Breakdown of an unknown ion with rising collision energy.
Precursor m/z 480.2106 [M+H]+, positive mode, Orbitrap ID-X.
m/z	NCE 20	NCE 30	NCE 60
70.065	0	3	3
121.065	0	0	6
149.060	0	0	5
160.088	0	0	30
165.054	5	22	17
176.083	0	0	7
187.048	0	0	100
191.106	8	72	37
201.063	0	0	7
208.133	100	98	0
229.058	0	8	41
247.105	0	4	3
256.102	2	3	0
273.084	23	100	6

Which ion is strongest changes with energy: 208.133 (C12H18NO2+) at the low end, 187.048 (C8H6F3N2+) at the high end.
{"fragments": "273.084 C12H12F3N2O2+, 229.058 C10H8F3N2O+, 208.133 C12H18NO2+, 191.106 C12H15O2+, 187.048 C8H6F3N2+", "formula": "C24H28F3N3O4", "smiles": "COc1ccc(C2CCCN2C(=O)Nc2cc(C(F)(F)F)ccc2N2CCOCC2)cc1OC"}
